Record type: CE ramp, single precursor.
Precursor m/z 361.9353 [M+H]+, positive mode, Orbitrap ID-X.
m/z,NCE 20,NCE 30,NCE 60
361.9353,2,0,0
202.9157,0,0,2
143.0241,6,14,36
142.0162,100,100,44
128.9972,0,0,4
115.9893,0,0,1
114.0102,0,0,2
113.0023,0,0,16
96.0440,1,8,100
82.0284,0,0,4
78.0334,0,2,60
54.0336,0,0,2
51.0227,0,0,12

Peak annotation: 142.0162 C5H5ClN3+, 78.0334 C5H4N+. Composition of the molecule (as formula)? C11H9BrClN3O2S. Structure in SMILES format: O=S(=O)(NNc1cccc(Cl)n1)c1ccc(Br)cc1.
